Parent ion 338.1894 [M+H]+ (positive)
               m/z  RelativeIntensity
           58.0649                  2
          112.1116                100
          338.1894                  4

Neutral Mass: 337.1824
Candidate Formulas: C17H27N3O2S (-0.8 ppm), C15H29FNO4P (+0.9 ppm), C25H23N (-2.7 ppm), C10H24FN9OS (+3.8 ppm), C12H22F3N7O (-5.0 ppm); 14 CHNOPSFCl formulas within 5 ppm
Formula: C17H27N3O2S
Precursor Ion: C17H28N3O2S+
Smiles: COc1ccsc1C(=O)N1CCN(CC2CCCCN2C)CC1
Instrument: Orbitrap ID-X
Collision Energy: NCE 30%
